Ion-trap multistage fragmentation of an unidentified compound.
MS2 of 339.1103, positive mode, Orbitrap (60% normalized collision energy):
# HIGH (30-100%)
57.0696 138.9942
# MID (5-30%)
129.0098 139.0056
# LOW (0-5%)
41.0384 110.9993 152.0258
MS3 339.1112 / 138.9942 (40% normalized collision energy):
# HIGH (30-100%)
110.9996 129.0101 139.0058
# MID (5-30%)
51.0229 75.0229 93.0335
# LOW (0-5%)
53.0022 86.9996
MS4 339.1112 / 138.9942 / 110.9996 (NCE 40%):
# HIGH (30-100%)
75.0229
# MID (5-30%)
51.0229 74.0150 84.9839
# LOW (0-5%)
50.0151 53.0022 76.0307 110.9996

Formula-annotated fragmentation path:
C16H20ClN2O4+, minus C9H16N2O3 gives C7H4ClO+, minus CO gives C6H4Cl+
- Give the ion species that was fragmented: [M+H]+
- What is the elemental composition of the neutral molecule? C16H19ClN2O4
- Please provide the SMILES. COC(=O)C1=NN(C(=O)c2cccc(Cl)c2)C(O)(C(C)(C)C)C1
